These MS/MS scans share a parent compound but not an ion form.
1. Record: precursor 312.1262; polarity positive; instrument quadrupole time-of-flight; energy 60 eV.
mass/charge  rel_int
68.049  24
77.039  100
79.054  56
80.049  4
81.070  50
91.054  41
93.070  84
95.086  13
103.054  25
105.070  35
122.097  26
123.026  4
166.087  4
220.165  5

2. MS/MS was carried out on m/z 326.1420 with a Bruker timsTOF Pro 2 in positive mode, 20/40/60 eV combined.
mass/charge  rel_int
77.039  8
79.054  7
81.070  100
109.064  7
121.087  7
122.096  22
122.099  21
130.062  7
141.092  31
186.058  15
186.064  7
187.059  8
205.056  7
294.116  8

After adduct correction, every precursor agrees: 343.1451 from 312.1262 as [M+H-CH3OH]+; 343.1453 from 326.1420 as [M+H-H2O]+.
- Formula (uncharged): C16H25NO5S
- Peak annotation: from the [M+H-CH3OH]+ precursor, 93.070 C7H9+; 91.054 C7H7+; 81.070 C6H9+; 79.054 C6H7+; 77.039 C6H5+
- Output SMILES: C(=O)(OC)C1CCCCC1S(=O)(=O)N1CC2CC3CC2C1C3O
